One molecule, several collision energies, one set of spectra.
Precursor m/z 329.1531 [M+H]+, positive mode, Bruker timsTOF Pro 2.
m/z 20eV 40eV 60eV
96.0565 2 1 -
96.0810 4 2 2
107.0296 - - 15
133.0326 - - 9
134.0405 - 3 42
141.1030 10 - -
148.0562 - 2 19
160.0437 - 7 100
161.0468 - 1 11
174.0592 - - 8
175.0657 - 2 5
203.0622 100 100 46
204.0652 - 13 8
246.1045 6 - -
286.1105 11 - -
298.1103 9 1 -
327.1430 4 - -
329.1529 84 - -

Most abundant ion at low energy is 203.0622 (C11H8FN2O+); at high energy it is 160.0437 (C9H5FN2+).
fragments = 203.0622 C11H8FN2O+; 160.0437 C9H5FN2+
formula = C16H17FN6O
smiles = Cc1cc(C(=O)N(C)Cc2nncn2C)nn1-c1ccc(F)cc1
